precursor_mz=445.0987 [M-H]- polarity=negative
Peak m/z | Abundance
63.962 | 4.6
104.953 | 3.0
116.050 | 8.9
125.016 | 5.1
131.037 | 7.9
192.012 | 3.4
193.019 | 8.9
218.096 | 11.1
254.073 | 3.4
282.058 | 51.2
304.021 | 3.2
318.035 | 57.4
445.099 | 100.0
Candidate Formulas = C13H19N8O8P (-0.8 ppm), C13H24F5N2O5PS (-0.9 ppm), C22H23ClN2O4S (-1.6 ppm); 161 CHNOPSFCl formulas within 5 ppm
Formula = C22H23ClN2O4S
Smiles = C1CCOC1CNC(=O)Cn1cc(S(=O)(=O)Cc2ccccc2Cl)c2ccccc21
Instrument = Orbitrap ID-X
Collision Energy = NCE 20
